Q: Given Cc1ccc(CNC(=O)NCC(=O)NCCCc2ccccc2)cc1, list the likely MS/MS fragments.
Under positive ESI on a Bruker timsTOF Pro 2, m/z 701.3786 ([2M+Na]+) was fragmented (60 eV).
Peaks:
+ (0-5%): 241.0956 | ++ (5-30%): 215.1189, 241.1001 | +++ (30-100%): 362.1839
Collision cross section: 265.7
